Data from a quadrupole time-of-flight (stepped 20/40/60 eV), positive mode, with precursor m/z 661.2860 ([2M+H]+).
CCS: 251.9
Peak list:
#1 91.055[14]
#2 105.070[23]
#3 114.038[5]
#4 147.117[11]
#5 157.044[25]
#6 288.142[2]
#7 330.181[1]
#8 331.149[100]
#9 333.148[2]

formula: C18H22N2O2S
smiles: CCC(C)C(C(=O)Nc1cc(C(N)=O)sc1C)c1ccccc1
name: 5-methyl-4-(3-methyl-2-phenylpentanamido)thiophene-2-carboxamide
